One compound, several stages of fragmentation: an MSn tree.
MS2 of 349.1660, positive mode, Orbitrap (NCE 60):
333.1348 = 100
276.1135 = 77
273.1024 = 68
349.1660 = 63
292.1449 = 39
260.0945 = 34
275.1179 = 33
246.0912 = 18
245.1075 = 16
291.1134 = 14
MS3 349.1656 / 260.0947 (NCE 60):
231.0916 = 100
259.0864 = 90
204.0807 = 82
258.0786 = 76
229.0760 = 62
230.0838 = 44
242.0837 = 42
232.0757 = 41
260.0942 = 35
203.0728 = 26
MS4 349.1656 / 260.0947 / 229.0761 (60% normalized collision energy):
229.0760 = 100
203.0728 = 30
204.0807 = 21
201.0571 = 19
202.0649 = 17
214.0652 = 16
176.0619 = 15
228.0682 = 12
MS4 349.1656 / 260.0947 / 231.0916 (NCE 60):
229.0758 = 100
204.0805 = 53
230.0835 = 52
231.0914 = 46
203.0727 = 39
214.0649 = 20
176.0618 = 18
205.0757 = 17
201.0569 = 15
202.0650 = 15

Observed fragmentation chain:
C20H21N4O2+, minus C3H9N2O gives C17H12N2O+, minus CH3O gives C16H9N2+
C20H21N4O2+, minus C3H9N2O gives C17H12N2O+, minus CHO gives C16H11N2+
ADDUCT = [M+H]+
FORMULA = C20H20N4O2
CLASS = Bipyridines and oligopyridines
SMILES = C(=O)(NC)c1ccc(-c2cnc(N)c(-c3ccc(O)cc3)c2CC)cn1
